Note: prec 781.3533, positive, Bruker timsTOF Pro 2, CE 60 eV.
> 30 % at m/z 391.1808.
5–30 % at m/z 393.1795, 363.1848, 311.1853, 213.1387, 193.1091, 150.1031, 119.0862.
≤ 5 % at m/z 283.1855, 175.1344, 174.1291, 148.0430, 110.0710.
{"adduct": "[2M+H]+", "formula": "C19H26N4O3S", "fragments": "363.1848 C18H27N4O2S+; 213.1387 C14H17N2+; 193.1091 C9H13N4O+; 150.1031 C8H12N3+; 148.0430 C5H10NO2S+; 119.0862 C9H11+", "name": "N-[(3,5-dimethylphenyl)methyl]-N-[1-(1-methyl-1H-pyrazol-5-yl)-2-oxopiperidin-3-yl]methanesulfonamide", "smiles": "Cc1cc(C)cc(CN(C2CCCN(c3ccnn3C)C2=O)S(C)(=O)=O)c1"}
